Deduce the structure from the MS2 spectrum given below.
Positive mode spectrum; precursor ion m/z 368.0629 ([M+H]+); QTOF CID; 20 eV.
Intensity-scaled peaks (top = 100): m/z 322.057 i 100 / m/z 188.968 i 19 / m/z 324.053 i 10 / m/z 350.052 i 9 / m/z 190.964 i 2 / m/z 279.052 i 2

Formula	C16H17NO5S2
Smiles	CC(CNC(=O)c1ccc(S(C)(=O)=O)s1)(C(=O)O)c1ccccc1
